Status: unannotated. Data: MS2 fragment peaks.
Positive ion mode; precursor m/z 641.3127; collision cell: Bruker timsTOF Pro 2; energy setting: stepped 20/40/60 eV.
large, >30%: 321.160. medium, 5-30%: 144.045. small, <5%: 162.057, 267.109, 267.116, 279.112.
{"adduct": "[2M+H]+", "fragments": "321.160 C20H21N2O2+, 144.045 C9H6NO+", "formula": "C20H20N2O2", "groups": "amide, methoxy, nitrile, benzene ring", "name": "2-[3-(6-methoxy-2,3,4,5-tetrahydro-1H-1-benzazepine-1-carbonyl)phenyl]acetonitrile", "smiles": "C1CCN(C(=O)c2cccc(CC#N)c2)c2cccc(OC)c2C1"}
